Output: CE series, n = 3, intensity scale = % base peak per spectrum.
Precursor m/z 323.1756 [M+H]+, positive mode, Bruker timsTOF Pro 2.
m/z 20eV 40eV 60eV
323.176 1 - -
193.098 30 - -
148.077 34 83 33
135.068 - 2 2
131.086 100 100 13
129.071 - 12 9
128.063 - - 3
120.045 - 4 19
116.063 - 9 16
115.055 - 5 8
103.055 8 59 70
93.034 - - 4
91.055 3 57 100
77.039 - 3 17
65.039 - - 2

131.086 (C10H11+) dominates at low energy and 91.055 (C7H7+) at high energy.
1. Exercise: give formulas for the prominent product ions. 193.098 C10H13N2O2+, 148.077 C9H10NO+, 131.086 C10H11+, 129.071 C10H9+, 120.045 C7H6NO+, 116.063 C9H8+, 103.055 C8H7+, 91.055 C7H7+
2. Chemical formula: C20H22N2O2
3. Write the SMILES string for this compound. c1ccccc1C1(NC(=O)CN2CCOc3ccccc32)CCC1
